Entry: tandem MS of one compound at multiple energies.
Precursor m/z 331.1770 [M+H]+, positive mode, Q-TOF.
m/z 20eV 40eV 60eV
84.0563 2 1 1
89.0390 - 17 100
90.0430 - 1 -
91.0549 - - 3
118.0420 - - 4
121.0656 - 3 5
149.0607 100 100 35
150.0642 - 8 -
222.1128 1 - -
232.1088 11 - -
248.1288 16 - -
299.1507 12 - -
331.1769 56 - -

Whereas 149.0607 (C9H9O2+) is the most intense fragment under gentle conditions, 89.0390 (C7H5+) prevails under harsh ones.
{"fragments": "299.1507 C16H19N4O2+; 248.1288 C14H18NO3+; 149.0607 C9H9O2+; 89.0390 C7H5+", "formula": "C17H22N4O3", "smiles": "COCc1ccc(C(=O)N2CC(OC)CC2c2nncn2C)cc1"}
